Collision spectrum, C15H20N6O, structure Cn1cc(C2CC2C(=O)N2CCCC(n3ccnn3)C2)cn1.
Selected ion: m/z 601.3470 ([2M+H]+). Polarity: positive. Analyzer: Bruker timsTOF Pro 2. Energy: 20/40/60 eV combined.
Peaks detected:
- pk 84.081 32
- pk 94.065 4
- pk 95.060 5
- pk 122.059 3
- pk 149.071 78
- pk 221.069 3
- pk 301.178 100
CCS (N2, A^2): 233.7
